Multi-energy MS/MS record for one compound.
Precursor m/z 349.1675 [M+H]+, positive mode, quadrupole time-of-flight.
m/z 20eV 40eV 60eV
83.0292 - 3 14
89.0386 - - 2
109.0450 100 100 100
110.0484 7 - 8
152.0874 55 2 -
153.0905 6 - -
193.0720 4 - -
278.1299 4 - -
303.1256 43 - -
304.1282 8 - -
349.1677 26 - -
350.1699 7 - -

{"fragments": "303.1256 C15H16FN4O2+; 152.0874 C9H11FN+; 109.0450 C7H6F+", "formula": "C17H21FN4O3", "smiles": "CCOC(=O)c1cnn(C)c1NC(=O)CN(C)Cc1ccc(F)cc1"}
